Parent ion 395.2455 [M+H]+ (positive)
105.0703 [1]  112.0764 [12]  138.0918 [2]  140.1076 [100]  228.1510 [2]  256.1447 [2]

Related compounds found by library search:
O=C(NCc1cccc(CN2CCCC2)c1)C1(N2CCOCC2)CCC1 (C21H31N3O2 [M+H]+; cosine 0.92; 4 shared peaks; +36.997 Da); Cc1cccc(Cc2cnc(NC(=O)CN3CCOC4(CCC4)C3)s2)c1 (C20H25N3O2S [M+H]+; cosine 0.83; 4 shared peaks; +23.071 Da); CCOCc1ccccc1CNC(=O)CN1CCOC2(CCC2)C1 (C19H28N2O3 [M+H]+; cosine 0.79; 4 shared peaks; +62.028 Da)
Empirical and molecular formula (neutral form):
C23H30N4O2
Double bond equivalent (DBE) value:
11
Translate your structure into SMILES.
O=C(N1CCc2c(ncn2CCc2ccccc2)C1)C1(N2CCOCC2)CCC1
Identity:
4-{1-[1-(2-phenylethyl)-1H,4H,5H,6H,7H-imidazo[4,5-c]pyridine-5-carbonyl]cyclobutyl}morpholine
Which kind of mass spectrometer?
Bruker timsTOF Pro 2
Collision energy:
40 eV
CCS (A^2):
195.2
